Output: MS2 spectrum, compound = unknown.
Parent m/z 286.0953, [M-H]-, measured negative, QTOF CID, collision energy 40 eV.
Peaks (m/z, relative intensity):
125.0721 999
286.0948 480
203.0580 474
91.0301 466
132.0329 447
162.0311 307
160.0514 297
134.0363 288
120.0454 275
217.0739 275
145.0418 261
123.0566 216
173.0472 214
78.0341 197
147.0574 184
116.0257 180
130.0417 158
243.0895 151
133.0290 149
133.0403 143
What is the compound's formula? C13H13N5O3
Candidate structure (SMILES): O=C(c1ccc2n[nH]c(=O)n2c1)N1CC(=O)N(C2CC2)C1
